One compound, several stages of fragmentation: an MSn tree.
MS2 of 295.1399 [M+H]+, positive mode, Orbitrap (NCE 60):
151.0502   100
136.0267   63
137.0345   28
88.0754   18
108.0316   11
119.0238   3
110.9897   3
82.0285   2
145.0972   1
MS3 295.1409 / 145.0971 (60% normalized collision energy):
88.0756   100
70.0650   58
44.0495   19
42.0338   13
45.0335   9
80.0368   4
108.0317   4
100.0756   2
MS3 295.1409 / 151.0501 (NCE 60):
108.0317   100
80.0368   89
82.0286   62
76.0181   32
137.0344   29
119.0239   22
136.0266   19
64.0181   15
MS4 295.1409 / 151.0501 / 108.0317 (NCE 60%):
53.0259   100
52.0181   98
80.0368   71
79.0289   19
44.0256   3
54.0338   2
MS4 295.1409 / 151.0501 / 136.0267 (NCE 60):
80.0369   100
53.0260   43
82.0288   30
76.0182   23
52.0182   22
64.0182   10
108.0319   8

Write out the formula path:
C13H19N4O4+, minus C7H6N2O2 gives C6H13N2O2+
C13H19N4O4+, minus C6H12N2O2 gives C7H7N2O2+, minus C2H3O gives C5H4N2O+
C13H19N4O4+, minus C6H12N2O2 gives C7H7N2O2+, minus CH3 gives C6H4N2O2+
Molecular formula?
C13H18N4O4
Structure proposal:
COc1ccc(NC(=O)NCC(=O)N2CCOCC2)cn1
